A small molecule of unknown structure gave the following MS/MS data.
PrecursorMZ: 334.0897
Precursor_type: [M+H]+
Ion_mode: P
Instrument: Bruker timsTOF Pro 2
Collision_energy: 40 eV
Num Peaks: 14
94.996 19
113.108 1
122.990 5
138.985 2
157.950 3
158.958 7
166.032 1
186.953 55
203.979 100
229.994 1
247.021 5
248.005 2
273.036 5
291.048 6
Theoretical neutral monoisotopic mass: 333.0817. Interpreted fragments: 203.979 C6H6NO3S2+; 186.953 C6H3O3S2+; 94.996 C5H3S+. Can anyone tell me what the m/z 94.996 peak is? C5H3S+. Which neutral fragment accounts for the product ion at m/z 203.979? C6H14N2O. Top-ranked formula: C12H19N3O4S2. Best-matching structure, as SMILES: Cc1sc(C(=O)N2CCN(CCO)CC2)cc1S(N)(=O)=O.
